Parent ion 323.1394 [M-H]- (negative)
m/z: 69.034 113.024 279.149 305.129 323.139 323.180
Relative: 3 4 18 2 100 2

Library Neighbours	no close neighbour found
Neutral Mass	324.1474
Candidate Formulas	C19H20N2O3 (-2.2 ppm), C19H23ClF2 (+3.2 ppm), C12H25FN4OS2 (+4.0 ppm); 21 CHNOPSFCl formulas within 5 ppm
Formula	C19H20N2O3
Fragments	279.149 C18H19N2O-, 113.024 C5H5O3-, 69.034 C4H5O-
Neutral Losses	CO2 (carbon dioxide) to 279.149
Groups	carboxylic acid; amide; benzene ring; indole
Smiles	CCn1c2ccccc2c2cc(NC(=O)CCCC(=O)O)ccc21
Name	5-[(9-ethyl-9H-carbazol-3-yl)amino]-5-oxopentanoic acid
Instrument	Orbitrap ID-X
Collision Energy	20% (normalized)
